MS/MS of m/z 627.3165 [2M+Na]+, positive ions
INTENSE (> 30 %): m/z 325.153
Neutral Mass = 302.1630
Formula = C17H22N2O3
Precursor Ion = C34H44N4NaO6+
Fragments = 325.153 C17H22N2NaO3+
Instrument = Bruker timsTOF Pro 2
Collision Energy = 40 eV
Ccs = 242.2
